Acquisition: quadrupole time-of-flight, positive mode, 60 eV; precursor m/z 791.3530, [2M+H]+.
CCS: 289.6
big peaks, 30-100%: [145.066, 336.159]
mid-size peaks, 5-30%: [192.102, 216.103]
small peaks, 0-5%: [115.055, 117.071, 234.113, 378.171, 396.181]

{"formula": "C23H25NO5", "smiles": "COc1cc2c(cc1OC)C(CC(=O)O)N(C(=O)c1ccc3c(c1)CCC3)CC2", "name": "2-[2-(2,3-dihydro-1H-indene-5-carbonyl)-6,7-dimethoxy-1,2,3,4-tetrahydroisoquinolin-1-yl]acetic acid"}
